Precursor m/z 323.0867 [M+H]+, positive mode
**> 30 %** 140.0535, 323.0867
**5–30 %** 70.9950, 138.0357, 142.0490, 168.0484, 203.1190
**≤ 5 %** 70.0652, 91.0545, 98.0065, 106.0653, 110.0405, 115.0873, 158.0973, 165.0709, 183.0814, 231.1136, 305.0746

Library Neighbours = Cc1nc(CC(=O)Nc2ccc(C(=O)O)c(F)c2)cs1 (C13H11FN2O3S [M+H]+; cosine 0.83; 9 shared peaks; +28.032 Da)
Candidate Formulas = C9H15ClN6O5 (+0.6 ppm), C15H15FN2O3S (+2.1 ppm), C9H16FN6O2PS (+5.3 ppm), C18H14N2O2S (+5.7 ppm); 86 CHNOPSFCl formulas within 10 ppm
Formula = C15H15FN2O3S
Neutral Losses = H2O (water) to 305.0746
Smiles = C(C)(C)c1nc(CC(=O)Nc2ccc(F)c(C(=O)O)c2)cs1
Name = 2-fluoro-5-{2-[2-(propan-2-yl)-1,3-thiazol-4-yl]acetamido}benzoic acid
Instrument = Bruker timsTOF Pro 2
Collision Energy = stepped 20/40/60 eV
Ccs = 176.7
